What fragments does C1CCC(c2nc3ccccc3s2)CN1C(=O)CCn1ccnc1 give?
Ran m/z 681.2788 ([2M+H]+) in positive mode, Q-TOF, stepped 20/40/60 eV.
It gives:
- intense, > 30 %: 221.0822,273.1068 [C15H17N2OS+],341.1423 [C18H21N4OS+]
- moderate, 5–30 %: 147.0695,245.0703,245.0749 [C13H13N2OS+]
